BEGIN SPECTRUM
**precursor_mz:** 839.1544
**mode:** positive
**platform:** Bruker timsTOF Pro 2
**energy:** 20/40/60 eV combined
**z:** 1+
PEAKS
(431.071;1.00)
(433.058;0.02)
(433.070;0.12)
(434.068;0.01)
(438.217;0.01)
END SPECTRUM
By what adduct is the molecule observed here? [2M+Na]+. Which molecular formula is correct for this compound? C18H20N2O5S2. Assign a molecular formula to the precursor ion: C36H40N4NaO10S4+.
